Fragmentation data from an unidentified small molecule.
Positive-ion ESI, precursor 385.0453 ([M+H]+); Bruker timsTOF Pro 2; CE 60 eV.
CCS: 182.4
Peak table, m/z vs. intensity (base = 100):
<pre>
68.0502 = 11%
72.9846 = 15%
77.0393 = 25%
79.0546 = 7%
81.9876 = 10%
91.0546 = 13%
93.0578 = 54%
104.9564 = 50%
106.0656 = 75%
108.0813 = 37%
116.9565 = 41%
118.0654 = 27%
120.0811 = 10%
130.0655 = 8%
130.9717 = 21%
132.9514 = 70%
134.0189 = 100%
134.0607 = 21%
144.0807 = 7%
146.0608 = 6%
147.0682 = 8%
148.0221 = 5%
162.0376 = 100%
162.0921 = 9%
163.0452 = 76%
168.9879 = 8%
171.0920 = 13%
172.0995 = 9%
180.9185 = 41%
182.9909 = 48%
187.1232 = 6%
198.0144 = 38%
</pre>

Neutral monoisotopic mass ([M+H]+): 385.0453 - 1.0073 = 384.0380 Da
With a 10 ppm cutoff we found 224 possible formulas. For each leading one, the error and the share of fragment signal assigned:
C13H18ClFN2O4S2 -0.1 ppm, 92%
C10H12F3N6O3PS -0.3 ppm, 92%
C12H18FN2O5PS2 +0.4 ppm, 96%
C11H12ClF3N6O2S -0.7 ppm, 90%
C16H17ClN2O3S2 +2.9 ppm, 93%
Tied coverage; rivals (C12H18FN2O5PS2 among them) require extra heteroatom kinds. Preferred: C16H17ClN2O3S2, +2.9 ppm, RDBE 9.
Reading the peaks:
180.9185 C4H2ClO2S2+, loss of C12H16N2O
118.0654 C8H8N+, loss of C8H10ClNO3S2
116.9565 C4H2ClS+, loss of C12H16N2O3S
108.0813 C7H10N+, loss of C9H8ClNO3S2
106.0656 C7H8N+, loss of C9H10ClNO3S2
93.0578 C6H7N+, loss of C10H11ClNO3S2
77.0393 C6H5+, loss of C10H13ClN2O3S2; phenyl
Matched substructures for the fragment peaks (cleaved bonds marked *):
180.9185 *S(=O)(=O)c1sccc1Cl
116.9565 *c1sccc1Cl
108.0813 *N(C)c1ccccc1
106.0656 *N(C)c1ccccc1
We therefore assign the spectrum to CN(C(=O)C1CCN(S(=O)(=O)c2sccc2Cl)C1)c1ccccc1, a compound of formula C16H17ClN2O3S2.
No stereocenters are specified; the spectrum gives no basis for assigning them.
